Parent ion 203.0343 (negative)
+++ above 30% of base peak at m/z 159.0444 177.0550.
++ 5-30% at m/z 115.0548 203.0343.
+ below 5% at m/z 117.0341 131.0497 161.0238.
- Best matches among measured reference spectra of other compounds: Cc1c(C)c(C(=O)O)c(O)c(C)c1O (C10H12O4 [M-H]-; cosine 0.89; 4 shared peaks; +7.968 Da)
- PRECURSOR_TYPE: [M-H]-
- Molecular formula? C11H8O4
- Translate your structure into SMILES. Cc1c(C(=O)O)oc(=O)c2ccccc12
- Instrument: Orbitrap ID-X
- Collision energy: NCE 15
